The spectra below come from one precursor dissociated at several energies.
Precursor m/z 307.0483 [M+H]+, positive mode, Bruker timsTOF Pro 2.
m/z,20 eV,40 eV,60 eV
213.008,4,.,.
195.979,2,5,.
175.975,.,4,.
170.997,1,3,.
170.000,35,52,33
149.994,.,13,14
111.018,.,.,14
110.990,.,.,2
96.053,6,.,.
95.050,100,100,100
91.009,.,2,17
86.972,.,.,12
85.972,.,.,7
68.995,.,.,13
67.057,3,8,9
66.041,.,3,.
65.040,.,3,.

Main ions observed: 170.000 C3H3F3N3S+; 149.994 C3H2F2N3S+; 95.050 C6H7O+; 68.995 CF3+. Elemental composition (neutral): C10H9F3N4O2S. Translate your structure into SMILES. CC(NC(=O)Nc1nnc(C(F)(F)F)s1)c1ccco1.
